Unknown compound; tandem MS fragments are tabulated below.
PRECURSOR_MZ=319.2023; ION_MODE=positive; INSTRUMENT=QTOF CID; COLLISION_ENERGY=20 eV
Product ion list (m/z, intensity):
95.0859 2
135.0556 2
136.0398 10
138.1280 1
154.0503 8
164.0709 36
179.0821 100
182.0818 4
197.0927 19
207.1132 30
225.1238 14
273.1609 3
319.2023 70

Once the [M+H]+ adduct is accounted for, M = 319.2023 - 1.0073 = 318.1950 Da.
Mass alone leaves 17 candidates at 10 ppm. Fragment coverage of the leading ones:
C11H26N8OS 0.0 ppm, 99%
C18H26N2O3 +2.1 ppm, 100%
C16H28F2N2S +2.8 ppm, 22%
C13H27ClN6O +4.8 ppm, 99%
C12H27N6O2P +5.4 ppm, 23%
Fragment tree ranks C18H26N2O3 first (+2.1 ppm, RDBE 7).
Fragment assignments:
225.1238 C11H17N2O3+, loss of C7H10
207.1132 C11H15N2O2+, loss of C7H12O
179.0821 C9H11N2O2+, loss of C9H16O
164.0709 C9H10NO2+, loss of C9H17NO
136.0398 C7H6NO2+, loss of C11H21NO
The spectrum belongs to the C18H26N2O3 compound C1CCCC2(C1)COCCN2C(=O)c1ccc(C)nc1OCC.
